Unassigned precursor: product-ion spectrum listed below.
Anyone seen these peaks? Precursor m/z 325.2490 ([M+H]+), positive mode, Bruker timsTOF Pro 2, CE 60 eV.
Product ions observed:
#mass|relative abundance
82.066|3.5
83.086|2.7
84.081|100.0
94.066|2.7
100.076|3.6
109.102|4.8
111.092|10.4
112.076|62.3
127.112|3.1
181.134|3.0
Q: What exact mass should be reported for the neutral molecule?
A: 324.2413
Q: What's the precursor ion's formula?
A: C18H33N2O3+
Q: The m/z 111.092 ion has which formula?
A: C6H11N2+
Q: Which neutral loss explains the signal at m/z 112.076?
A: C12H23NO2
Q: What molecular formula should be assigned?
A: C18H32N2O3
Q: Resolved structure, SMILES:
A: CCCC(=O)N1CCCC(C(=O)NC(CC)C2CCOCC2)C1
